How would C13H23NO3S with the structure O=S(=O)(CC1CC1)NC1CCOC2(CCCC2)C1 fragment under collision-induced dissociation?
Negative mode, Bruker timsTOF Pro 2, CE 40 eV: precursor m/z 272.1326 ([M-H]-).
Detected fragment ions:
63.962 25 O2S-
78.975 9
105.995 13 C2H4NO2S-
106.066 7 C7H8N-
115.009 47 C4H5NOS-
136.014 7
160.042 7 C6H10NO2S-
169.058 18
199.068 11
217.077 30 C9H15NO3S-
272.132 100 C13H22NO3S-
CCS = 166.2
